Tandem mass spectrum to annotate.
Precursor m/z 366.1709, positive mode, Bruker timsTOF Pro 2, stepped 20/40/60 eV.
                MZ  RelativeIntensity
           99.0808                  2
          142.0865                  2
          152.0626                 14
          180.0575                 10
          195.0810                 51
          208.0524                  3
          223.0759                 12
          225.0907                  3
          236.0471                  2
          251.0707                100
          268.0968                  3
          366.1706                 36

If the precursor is [M+H]+, then M = 366.1709 - 1.0073 = 365.1636 Da.
Accurate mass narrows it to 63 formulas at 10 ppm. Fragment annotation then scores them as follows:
C13H25FN5O4P +2.2 ppm, 96%
C22H23NO4 +2.5 ppm, 99%
C20H25F2NOS +3.1 ppm, 90%
C12H21F2N7O4 +3.6 ppm, 93%
C10H23F4N7OS +4.2 ppm, 79%
Best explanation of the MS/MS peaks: C22H23NO4 (+2.5 ppm, RDBE 12).
My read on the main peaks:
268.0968 C16H14NO3+, loss of C6H10O
251.0707 C16H11O3+, loss of C6H13NO
223.0759 C15H11O2+, loss of C7H13NO2
208.0524 C14H8O2+, loss of C8H16NO2
195.0810 C14H11O+, loss of C8H13NO3
180.0575 C13H8O+, loss of C9H16NO3
Pieces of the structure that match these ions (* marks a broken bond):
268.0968 *NC(=O)c1oc2cc(OC)ccc2c1-c1ccccc1
251.0707 *C(=O)c1oc2cc(OC)ccc2c1-c1ccccc1
223.0759 *c1oc2cc(OC)ccc2c1-c1ccccc1
208.0524 *Oc1ccc2c(-c3ccccc3)c(*)oc2c1
Final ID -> COc1ccc2c(-c3ccccc3)c(C(=O)NC(C)C3CCCO3)oc2c1 | C22H23NO4
